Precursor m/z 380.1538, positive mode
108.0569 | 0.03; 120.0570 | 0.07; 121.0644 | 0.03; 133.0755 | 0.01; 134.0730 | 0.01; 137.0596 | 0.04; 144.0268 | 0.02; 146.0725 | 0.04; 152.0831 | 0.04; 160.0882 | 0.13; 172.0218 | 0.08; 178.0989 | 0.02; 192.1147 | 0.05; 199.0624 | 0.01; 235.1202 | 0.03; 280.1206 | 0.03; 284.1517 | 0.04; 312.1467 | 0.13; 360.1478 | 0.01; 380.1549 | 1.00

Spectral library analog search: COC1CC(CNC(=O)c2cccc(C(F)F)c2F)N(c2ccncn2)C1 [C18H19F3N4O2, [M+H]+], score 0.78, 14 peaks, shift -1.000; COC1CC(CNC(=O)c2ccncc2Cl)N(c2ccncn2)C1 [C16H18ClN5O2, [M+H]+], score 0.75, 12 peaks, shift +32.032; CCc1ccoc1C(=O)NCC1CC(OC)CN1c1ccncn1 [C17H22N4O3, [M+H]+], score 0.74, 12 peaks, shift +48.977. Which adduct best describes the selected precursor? [M+H]+. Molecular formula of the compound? C17H19F2N5O3. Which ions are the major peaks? 172.0218 C7H4F2NO2+. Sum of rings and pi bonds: 10. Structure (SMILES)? COC1CC(CNC(=O)c2ccnc(OC(F)F)c2)N(c2ccncn2)C1. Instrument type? Bruker timsTOF Pro 2. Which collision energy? 20/40/60 eV combined. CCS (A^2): 182.7.
